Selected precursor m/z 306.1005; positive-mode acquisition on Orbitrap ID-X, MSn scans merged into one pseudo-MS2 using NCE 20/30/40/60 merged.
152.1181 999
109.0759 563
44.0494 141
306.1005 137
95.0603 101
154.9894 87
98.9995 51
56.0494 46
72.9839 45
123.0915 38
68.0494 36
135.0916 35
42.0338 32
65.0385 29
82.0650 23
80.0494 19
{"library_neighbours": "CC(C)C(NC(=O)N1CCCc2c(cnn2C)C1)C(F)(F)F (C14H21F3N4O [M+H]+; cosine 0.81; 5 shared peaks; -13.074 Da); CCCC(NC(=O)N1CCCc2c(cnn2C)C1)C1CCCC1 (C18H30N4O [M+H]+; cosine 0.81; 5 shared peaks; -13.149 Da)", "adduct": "[M+H]+", "neutral_mass": "305.0931", "formula": "C15H16ClN3O2", "fragments": "152.1181 C8H14N3+; 109.0759 C6H9N2+; 44.0494 C2H6N+", "smiles": "Cn1ncc2c1CCCN(C(=O)c1ccc(Cl)cc1O)C2"}
